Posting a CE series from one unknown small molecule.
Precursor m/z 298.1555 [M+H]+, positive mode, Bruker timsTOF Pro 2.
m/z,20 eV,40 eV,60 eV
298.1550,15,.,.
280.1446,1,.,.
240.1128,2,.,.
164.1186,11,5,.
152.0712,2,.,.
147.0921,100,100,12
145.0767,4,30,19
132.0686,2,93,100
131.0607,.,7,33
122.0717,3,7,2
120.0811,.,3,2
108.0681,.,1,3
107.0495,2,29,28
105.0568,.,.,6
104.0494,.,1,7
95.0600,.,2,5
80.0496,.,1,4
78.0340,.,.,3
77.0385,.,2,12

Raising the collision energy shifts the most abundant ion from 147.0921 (C9H11N2+) to 132.0686 (C8H8N2+).
fragments	164.1186 C9H14N3+; 147.0921 C9H11N2+; 145.0767 C9H9N2+; 132.0686 C8H8N2+; 131.0607 C8H7N2+; 107.0495 C7H7O+; 77.0385 C6H5+
formula	C17H19N3O2
smiles	Cc1ccnc(C(NC(=O)Cc2ccc(O)cc2)C2CC2)n1
name	N-[cyclopropyl(4-methylpyrimidin-2-yl)methyl]-2-(4-hydroxyphenyl)acetamide
